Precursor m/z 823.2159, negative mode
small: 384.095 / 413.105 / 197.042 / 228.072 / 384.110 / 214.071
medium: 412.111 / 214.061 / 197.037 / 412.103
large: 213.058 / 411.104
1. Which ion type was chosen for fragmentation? [2M-H]-
2. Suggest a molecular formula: C19H17FN6O2S
3. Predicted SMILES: Cc1cc(CNc2ccc3nnc(-c4ccc(F)cc4)n3n2)ccc1S(N)(=O)=O
4. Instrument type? Bruker timsTOF Pro 2
5. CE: 60 eV
6. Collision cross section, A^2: 278.1
